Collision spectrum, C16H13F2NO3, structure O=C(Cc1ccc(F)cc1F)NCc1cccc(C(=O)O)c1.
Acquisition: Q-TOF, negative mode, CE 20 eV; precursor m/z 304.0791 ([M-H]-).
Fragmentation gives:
Intense, >30%	240.0836 / 304.0796 / 150.0362 / 284.0739 / 134.0415 / 149.0289
Moderate, 5-30%	176.0353 / 127.0372 / 222.0731 / 260.0891 / 212.0872 / 132.0449
CCS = 168.3
